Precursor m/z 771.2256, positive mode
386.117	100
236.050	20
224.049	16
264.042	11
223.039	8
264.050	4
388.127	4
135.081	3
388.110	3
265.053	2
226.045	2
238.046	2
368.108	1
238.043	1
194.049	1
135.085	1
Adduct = [2M+H]+
Formula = C19H19N3O4S
Precursor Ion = C38H39N6O8S2+
Smiles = c1c(C(N)=O)oc(C)c1-c1csc(NC(=O)COc2ccc(C)c(C)c2)n1
Instrument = Bruker timsTOF Pro 2
Collision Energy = stepped 20/40/60 eV
